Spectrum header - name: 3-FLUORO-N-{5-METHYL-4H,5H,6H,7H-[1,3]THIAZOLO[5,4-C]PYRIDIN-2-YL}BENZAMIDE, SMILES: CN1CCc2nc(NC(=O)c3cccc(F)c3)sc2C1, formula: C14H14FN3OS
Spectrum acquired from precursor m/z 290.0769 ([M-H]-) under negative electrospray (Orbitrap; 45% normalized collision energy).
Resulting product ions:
126.0015[6]
150.9968[20]
163.0311[12]
213.0468[10]
247.0347[100]
290.0774[11]
